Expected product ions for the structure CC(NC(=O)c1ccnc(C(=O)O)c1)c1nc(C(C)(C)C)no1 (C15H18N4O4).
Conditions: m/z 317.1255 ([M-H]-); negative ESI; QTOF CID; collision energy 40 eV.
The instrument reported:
strong (>30%): 78.0353 119.0247 121.0409 132.0328 147.0564 174.0437 175.0394 190.0627
medium (5-30%): 103.0307 110.0364 111.0197 119.0615 120.0443 122.0245 145.0402 146.0485 150.0426 172.0522 215.0576 216.0657
